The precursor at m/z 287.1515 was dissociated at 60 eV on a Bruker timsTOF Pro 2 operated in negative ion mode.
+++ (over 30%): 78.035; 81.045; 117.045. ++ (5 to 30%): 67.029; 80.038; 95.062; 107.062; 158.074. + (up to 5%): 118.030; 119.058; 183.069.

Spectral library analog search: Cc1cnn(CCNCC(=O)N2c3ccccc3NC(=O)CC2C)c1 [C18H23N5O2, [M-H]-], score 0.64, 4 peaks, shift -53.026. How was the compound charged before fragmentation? [M-H]-. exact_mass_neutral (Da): 288.1586. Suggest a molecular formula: C15H20N4O2. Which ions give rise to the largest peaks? 158.074 C9H8N3-, 117.045 C7H5N2-, 107.062 C6H7N2-, 95.062 C5H7N2-, 81.045 C4H5N2-, 80.038 C4H4N2-, 78.035 C5H4N-, 67.029 C3H3N2-. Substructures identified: carboxylic acid; tertiary amine; pyridine; imidazole. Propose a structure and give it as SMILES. CCn1ccnc1CN(CCC(=O)O)Cc1cccnc1.
